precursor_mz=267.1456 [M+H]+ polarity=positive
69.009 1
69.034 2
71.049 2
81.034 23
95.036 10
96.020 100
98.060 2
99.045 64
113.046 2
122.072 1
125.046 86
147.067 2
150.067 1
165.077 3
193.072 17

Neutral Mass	266.1379
Candidate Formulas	C12H18N4O3 (+1.6 ppm), C11H23ClN2O3 (-5.2 ppm), C10H15FN8 (-7.7 ppm); 11 CHNOPSFCl formulas within 10 ppm
Formula	C12H18N4O3
Precursor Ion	C12H19N4O3+
Smiles	CC(C)(C)n1cnc(C(=O)NCC2(C(=O)O)CC2)n1
Name	1-{[(1-tert-butyl-1H-1,2,4-triazol-3-yl)formamido]methyl}cyclopropane-1-carboxylic acid
Instrument	Bruker timsTOF Pro 2
Collision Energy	40 eV
Ccs	165.5
